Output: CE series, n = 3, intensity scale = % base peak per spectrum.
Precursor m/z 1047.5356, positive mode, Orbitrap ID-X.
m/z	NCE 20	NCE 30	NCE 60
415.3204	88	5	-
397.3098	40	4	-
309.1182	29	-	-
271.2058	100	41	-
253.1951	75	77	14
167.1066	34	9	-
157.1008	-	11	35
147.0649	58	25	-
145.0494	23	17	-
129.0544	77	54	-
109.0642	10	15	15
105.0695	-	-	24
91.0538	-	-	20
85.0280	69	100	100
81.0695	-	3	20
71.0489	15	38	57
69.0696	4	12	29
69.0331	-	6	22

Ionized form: [M+H-H2O]+
Identify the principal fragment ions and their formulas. 147.0649 C6H11O4+, 145.0494 C6H9O4+, 129.0544 C6H9O3+, 85.0280 C4H5O2+, 71.0489 C4H7O+, 69.0696 C5H9+, 69.0331 C4H5O+
Chemical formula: C51H84O23
Biosynthetic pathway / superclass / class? Terpenoids; Steroids
Translate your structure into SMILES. CC(CCC1(O)OC2CC3C4CC=C5CC(OC6OC(CO)C(O)C(OC7OC(CO)C(O)C(O)C7O)C6OC6OC(C)C(O)C(O)C6O)CCC5(C)C4CCC3(C)C2C1C)COC1OC(CO)C(O)C(O)C1O
Can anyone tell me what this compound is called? Protogracillin
